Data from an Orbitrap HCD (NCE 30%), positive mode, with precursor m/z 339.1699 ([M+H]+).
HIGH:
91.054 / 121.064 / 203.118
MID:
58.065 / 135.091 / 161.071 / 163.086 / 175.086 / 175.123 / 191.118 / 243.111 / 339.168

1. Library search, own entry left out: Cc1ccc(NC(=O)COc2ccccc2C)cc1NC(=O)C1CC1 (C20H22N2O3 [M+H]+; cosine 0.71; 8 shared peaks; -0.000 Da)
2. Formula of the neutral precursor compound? C20H22N2O3
3. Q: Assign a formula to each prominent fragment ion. 203.118 C12H15N2O+, 175.086 C10H11N2O+, 163.086 C9H11N2O+, 121.064 C8H9O+, 91.054 C7H7+
4. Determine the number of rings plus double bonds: 11
5. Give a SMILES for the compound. Cc1cccc(OCC(=O)Nc2cccc(NC(=O)C3CC3)c2C)c1
